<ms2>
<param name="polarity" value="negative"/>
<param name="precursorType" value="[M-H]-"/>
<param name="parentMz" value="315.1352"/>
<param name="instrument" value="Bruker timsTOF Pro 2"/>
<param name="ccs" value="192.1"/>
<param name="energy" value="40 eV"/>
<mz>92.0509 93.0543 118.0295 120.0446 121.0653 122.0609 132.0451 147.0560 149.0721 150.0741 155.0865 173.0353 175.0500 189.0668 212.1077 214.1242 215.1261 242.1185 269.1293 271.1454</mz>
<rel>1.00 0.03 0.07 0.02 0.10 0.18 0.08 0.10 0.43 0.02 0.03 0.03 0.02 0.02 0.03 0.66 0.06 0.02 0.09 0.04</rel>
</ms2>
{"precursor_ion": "C17H19N2O4-", "fragments": "214.1242 C14H16NO-; 149.0721 C8H9N2O-; 122.0609 C7H8NO-; 121.0653 C8H9O-; 92.0509 C6H6N-", "formula": "C17H20N2O4", "smiles": "O=C(O)CNC(=O)c1ccc(NC(=O)CC2=CCCCC2)cc1"}
